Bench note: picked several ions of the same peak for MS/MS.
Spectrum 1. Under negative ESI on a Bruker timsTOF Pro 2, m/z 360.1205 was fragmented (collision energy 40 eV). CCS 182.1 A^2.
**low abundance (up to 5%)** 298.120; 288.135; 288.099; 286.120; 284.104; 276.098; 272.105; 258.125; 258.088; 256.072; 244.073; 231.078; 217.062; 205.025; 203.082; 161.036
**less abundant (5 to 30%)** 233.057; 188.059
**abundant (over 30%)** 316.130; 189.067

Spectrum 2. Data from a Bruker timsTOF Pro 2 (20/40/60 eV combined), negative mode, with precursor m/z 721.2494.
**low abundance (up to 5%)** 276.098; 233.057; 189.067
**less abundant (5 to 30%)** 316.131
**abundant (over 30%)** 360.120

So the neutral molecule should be 361.1278 from 360.1205 as [M-H]-; 361.1283 from 721.2494 as [2M-H]-.
FORMULA: C17H19N3O6
FRAGMENTS: from the [2M-H]- precursor, 360.120 C17H18N3O6-; 316.131 C16H18N3O4-; 276.098 C13H14N3O4-; 189.067 C10H9N2O2-
SMILES: CCn1c(=O)[nH]c2cc(C(=O)N3CCOC(CC(=O)O)C3)ccc2c1=O
